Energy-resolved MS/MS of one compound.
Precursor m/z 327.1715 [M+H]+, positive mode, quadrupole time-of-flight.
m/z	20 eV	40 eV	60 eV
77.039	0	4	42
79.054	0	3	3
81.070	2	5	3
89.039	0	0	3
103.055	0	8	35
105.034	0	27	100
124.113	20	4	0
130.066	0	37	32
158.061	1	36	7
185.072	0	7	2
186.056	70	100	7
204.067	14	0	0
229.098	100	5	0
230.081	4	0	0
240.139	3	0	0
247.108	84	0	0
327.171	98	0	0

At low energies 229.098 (C13H13N2O2+) dominates the spectrum; 105.034 (C7H5O+) does so at high energies.
1. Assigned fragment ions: 247.108 C13H15N2O3+; 229.098 C13H13N2O2+; 204.067 C11H10NO3+; 186.056 C11H8NO2+; 158.061 C10H8NO+; 130.066 C9H8N+; 124.113 C8H14N+; 105.034 C7H5O+
2. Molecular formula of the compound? C19H22N2O3
3. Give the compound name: 9-(2-methyl-5-phenyl-1,3-oxazole-4-carbonyl)-6-oxa-9-azaspiro[4.5]decane
4. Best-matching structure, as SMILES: Cc1nc(C(=O)N2CCOC3(CCCC3)C2)c(-c2ccccc2)o1
